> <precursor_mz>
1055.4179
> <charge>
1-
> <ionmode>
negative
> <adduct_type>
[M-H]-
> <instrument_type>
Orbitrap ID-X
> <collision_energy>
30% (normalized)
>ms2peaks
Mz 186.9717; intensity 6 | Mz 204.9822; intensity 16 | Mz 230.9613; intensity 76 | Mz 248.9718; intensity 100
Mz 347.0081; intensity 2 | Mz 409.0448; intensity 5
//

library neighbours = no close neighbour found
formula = C52H74Cl2O18
class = Phenylpropanoids and polyketides > Macrolides and analogues
smiles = CCc1c(Cl)c(O)c(Cl)c(O)c1C(=O)OC1C(C)OC(OCC2=CC=CCC(O)C(C)=CC(CC)C(OC3OC(C)(C)C(OC(=O)C(C)C)C(O)C3O)C(C)=CC(C)=CCC(C(C)O)OC2=O)C(OC)C1O
name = Fidaxomicin
main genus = Dactylosporangium
